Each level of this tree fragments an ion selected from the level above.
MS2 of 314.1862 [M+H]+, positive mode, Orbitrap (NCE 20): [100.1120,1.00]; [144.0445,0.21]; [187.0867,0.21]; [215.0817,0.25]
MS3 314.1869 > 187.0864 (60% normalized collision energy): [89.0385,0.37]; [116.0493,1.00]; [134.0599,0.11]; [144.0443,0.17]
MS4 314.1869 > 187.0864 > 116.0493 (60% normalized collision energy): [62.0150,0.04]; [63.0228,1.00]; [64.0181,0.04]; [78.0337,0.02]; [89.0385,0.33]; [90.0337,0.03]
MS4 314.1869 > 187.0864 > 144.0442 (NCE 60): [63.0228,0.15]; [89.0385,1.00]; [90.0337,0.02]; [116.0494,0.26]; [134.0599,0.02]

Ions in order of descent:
C18H24N3O2+ -(C7H13NO)-> C11H11N2O+ -(C3H5NO)-> C8H6N+
C18H24N3O2+ -(C7H13NO)-> C11H11N2O+ -(C2H5N)-> C9H6NO+
{"formula": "C18H23N3O2", "smiles": "CC(NC(=O)c1cc2ccccn2c1)C(=O)N1CCCCC1C"}
